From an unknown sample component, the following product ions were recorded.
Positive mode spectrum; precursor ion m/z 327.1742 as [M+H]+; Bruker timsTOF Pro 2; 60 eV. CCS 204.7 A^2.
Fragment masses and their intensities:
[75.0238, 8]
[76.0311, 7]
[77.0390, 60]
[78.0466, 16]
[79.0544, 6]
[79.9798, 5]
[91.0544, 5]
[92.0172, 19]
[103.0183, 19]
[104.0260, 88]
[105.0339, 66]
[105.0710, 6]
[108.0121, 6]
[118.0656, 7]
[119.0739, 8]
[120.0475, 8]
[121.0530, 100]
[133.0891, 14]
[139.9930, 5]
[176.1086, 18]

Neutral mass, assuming [M+H]+: 327.1742 - 1.0073 = 326.1669 Da.
38 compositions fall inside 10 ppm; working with C16H26N2O3S (+1.6 ppm; RDBE 5).
So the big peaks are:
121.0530 C7H7NO+, loss of C9H20NO2S
105.0339 C7H5O+, loss of C9H22N2O2S; benzoyl
104.0260 C7H4O+, loss of C9H23N2O2S
92.0172 C2H6NOS+, loss of C14H21NO2
77.0390 C6H5+, loss of C10H22N2O3S; phenyl
Substructure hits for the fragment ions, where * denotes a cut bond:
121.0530 *NC(=O)c1ccc(*)cc1
105.0339 *C(=O)c1ccc(*)cc1
104.0260 *C(=O)c1ccc(*)cc1
77.0390 *c1ccc(*)cc1
Structure: CCN(CC)S(=O)(=O)c1ccc(C(=O)NC(C)(C)CC)cc1 (C16H26N2O3S).
